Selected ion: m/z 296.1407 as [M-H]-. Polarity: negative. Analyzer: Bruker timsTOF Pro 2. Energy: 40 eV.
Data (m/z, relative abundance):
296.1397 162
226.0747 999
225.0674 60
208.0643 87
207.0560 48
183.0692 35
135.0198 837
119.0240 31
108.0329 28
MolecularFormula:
C17H19N3O2
Write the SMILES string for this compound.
O=C(Nc1cnccc1O)c1cccc(CN2CCCC2)c1
